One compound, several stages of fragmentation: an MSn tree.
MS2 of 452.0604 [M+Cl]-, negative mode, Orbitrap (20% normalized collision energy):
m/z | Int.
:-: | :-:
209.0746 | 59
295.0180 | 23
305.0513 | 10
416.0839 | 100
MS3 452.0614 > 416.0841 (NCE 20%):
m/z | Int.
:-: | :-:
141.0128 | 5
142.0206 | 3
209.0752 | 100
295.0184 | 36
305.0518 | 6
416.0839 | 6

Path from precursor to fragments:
C20H20Cl2N3O3S- -(ClH)-> C20H19ClN3O3S-
- So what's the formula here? C20H20ClN3O3S
- Identify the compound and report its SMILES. CNC(=S)N(Cc1ccc(OC)cc1)C1CC(=O)N(c2ccc(Cl)cc2)C1=O
- Identify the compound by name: N-[1-(4-chlorophenyl)-2,5-dioxo-3-pyrrolidinyl]-N-(4-methoxybenzyl)-N'-methylthiourea
